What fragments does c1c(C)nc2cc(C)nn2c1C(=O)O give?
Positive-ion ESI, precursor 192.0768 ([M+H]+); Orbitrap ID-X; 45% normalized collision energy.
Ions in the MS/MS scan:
S (> 30 %): m/z 105.0444 146.0711
M (5–30 %): m/z 64.0179 81.0444 192.0768
W (≤ 5 %): m/z 54.0336 106.0397
